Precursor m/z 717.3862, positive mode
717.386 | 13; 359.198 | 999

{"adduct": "[2M+H]+", "neutral_mass": "358.1893", "formula": "C20H26N2O4", "precursor_ion": "C40H53N4O8+", "instrument": "Bruker timsTOF Pro 2", "collision_energy": "20 eV", "ccs": "269.8"}
